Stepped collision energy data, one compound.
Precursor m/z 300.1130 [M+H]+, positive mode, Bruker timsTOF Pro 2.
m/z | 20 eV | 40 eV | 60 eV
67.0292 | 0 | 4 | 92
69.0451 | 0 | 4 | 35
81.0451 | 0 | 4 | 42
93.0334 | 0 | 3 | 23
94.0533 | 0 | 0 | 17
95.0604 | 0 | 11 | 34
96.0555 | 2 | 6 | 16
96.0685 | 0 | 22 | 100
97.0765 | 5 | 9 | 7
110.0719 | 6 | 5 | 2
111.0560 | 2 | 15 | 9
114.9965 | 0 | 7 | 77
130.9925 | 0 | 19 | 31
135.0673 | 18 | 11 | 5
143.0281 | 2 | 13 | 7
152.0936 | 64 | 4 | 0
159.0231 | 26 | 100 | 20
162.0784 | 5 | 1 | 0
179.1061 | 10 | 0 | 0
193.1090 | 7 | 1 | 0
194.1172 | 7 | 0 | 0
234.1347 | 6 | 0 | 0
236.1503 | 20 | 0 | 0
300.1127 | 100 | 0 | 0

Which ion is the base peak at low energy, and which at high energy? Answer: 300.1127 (C11H18N5O3S+) and 96.0685 (C5H8N2+), respectively.
fragments: 159.0231 C5H7N2O2S+, 143.0281 C5H7N2OS+, 130.9925 C3H3N2O2S+, 114.9965 C3H3N2OS+, 111.0560 C5H7N2O+, 96.0685 C5H8N2+, 96.0555 C4H6N3+, 95.0604 C5H7N2+
formula: C11H17N5O3S
smiles: CCn1cc(S(=O)(=O)Nc2noc(C(C)(C)C)n2)cn1
name: N-(5-tert-butyl-1,2,4-oxadiazol-3-yl)-1-ethyl-1H-pyrazole-4-sulfonamide
